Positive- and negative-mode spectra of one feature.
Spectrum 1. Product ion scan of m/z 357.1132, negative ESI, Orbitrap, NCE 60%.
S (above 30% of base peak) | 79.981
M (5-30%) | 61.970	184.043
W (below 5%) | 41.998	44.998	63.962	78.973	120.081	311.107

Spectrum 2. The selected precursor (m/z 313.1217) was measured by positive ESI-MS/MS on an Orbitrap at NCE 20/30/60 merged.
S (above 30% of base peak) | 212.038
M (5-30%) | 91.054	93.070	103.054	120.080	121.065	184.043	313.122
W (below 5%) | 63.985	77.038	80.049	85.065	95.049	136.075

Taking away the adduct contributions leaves 312.1150 from 357.1132 as [M+HCOO]-; 312.1144 from 313.1217 as [M+H]+.
Question: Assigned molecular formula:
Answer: C14H20N2O4S
Question: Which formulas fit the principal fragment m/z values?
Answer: from the [M+HCOO]- precursor, 184.043 C8H10NO2S-, 79.981 H2NO2S-, 63.962 O2S-, 61.970 NOS-
Question: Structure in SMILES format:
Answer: c1c(S(N)(=O)=O)cc(C)c(C)c1C(=O)NCC1CCCO1
